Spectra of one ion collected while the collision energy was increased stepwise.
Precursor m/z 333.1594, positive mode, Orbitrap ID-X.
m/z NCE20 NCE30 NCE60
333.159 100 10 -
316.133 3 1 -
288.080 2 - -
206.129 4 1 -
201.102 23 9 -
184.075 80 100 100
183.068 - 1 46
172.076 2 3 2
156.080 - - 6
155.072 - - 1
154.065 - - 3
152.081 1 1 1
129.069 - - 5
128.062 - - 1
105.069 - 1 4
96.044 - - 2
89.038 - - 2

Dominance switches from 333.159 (C21H21N2O2+) to 184.075 (C12H10NO+) across the collision energy range.
Q: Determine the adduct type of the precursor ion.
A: [M+H]+
Q: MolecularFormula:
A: C21H20N2O2
Q: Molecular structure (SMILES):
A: Cc1cccc(CC(=O)NCc2cccc(Oc3ccccn3)c2)c1
